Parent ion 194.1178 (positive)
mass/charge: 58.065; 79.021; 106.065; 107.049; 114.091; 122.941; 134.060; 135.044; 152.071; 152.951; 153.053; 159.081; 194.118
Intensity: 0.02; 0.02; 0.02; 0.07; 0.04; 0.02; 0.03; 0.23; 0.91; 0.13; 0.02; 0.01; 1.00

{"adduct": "[M+H-H2O]+", "neutral_mass": "211.1208", "formula": "C11H17NO3", "smiles": "CC(C)NCC(O)c1ccc(O)c(O)c1", "name": "Isoproterenol", "instrument": "Orbitrap ID-X", "collision_energy": "NCE 20%"}
